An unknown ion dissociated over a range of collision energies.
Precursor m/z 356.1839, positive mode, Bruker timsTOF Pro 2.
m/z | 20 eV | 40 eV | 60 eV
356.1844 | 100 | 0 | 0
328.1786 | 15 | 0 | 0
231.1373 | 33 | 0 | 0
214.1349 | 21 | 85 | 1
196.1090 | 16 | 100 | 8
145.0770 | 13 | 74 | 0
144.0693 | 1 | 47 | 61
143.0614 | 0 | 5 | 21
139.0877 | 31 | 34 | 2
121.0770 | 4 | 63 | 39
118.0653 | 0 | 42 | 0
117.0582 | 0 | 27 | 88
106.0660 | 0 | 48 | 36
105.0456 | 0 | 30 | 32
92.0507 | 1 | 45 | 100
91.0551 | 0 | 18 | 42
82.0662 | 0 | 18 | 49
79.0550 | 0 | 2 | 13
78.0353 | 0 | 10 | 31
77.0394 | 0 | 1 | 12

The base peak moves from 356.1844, C17H22N7O2+, at the lowest energy to 92.0507, C6H6N+, at the highest.
{"adduct": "[M+H]+", "fragments": "196.1090 C9H14N3O2+; 139.0877 C7H11N2O+; 121.0770 C7H9N2+; 105.0456 C6H5N2+; 92.0507 C6H6N+; 82.0662 C5H8N+; 78.0353 C5H4N+; 77.0394 C6H5+", "formula": "C17H21N7O2", "smiles": "Cn1cc(OC2CN(Cc3cn(Cc4cccnc4)nn3)CC2O)cn1"}
